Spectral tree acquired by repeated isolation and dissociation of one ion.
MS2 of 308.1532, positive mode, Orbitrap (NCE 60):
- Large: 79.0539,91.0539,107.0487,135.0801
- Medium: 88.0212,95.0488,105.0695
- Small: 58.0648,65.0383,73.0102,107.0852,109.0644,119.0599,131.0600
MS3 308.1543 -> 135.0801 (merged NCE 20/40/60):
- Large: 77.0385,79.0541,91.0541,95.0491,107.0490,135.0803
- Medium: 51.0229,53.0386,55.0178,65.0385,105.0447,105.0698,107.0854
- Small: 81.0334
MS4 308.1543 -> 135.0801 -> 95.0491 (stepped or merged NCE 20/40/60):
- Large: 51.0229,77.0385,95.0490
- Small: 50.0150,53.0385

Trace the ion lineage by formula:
C14H22N5OS+ -(C5H11N5S)-> C9H11O+ -(C3H4)-> C6H7O+
1. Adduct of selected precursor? [M+H]+
2. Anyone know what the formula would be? C14H21N5OS
3. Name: N-(3-ethoxybenzyl)-N-{3-[(1-methyl-1H-tetraazol-5-yl)sulfanyl]propyl}amine
4. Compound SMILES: CCOc1cccc(CNCCCSc2nnnn2C)c1
